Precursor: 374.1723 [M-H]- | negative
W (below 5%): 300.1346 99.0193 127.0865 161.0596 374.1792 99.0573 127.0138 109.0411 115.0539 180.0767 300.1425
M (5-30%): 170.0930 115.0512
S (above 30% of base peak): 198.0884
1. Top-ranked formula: C19H25N3O5
2. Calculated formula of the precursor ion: C19H24N3O5-
3. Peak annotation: 300.1346 C16H18N3O3-; 198.0884 C8H12N3O3-; 170.0930 C7H12N3O2-; 115.0512 C4H7N2O2-; 99.0193 C3H3N2O2-
4. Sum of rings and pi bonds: 9
5. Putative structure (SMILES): CCN1CCN(CC(=O)NC(CC(=O)OC)c2ccc(C)cc2)C(=O)C1=O
6. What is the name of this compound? methyl 3-[2-(4-ethyl-2,3-dioxopiperazin-1-yl)acetamido]-3-(4-methylphenyl)propanoate
7. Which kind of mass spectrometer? Bruker timsTOF Pro 2
8. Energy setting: 20 eV
9. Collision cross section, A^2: 195.4
